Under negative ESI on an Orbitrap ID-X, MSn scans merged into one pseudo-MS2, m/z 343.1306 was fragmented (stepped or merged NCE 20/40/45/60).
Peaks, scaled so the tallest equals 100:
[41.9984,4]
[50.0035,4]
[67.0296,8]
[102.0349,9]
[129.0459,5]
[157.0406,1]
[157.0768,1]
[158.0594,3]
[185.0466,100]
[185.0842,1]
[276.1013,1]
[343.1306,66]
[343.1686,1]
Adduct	[M-H]-
Neutral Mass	344.1386
Precursor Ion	C19H15N6O-
Fragments	185.0466 C9H5N4O-, 102.0349 C7H4N-, 67.0296 C3H3N2-
Diagnostic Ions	41.9984 = cyanate
Formula	C19H16N6O
Rdbe	15
Groups	amide, benzene ring, pyridine, pyrazole
Smiles	O=C(Nc1cc(-c2ccncc2)[nH]n1)c1ccc(Cn2cccn2)cc1
